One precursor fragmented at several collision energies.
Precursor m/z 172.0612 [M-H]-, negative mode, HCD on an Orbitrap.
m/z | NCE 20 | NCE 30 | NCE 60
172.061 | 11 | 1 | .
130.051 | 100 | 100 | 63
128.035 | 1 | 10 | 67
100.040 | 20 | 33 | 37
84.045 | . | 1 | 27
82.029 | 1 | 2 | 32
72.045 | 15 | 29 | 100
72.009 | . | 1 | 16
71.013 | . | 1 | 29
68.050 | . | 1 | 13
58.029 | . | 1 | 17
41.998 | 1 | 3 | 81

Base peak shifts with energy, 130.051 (C5H8NO3-) first, then 72.045 (C3H6NO-) at the top of the ramp.
FORMULA	C7H11NO4
CLASS	Organic acids and derivatives > Carboxylic acids and derivatives > Amino acids, peptides, and analogues
SMILES	CC(=O)N1CC(O)CC1C(=O)O
